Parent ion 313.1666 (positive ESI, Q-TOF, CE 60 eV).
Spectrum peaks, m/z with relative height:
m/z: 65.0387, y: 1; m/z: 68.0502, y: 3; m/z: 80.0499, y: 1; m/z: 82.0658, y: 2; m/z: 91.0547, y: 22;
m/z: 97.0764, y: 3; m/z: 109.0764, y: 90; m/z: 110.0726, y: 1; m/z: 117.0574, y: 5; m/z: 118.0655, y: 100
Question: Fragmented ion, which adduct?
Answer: [M+H]+
Question: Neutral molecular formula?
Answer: C17H20N4O2
Question: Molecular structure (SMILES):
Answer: CC(=O)N1c2ccccc2CC1C(=O)NCc1cc(C)nn1C
